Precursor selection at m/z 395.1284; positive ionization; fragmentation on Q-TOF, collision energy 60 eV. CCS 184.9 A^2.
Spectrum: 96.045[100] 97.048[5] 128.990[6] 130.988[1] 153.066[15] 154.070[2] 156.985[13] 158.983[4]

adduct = [M+H]+
formula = C18H20ClFN4O3
rdbe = 10
groups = amide; secondary amine; benzene ring; pyrrolidine; pyrimidine; aryl fluoride; aryl chloride
smiles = Cn1cc(CN(C(=O)c2ccc(F)cc2Cl)C2CCNC2)c(=O)n(C)c1=O
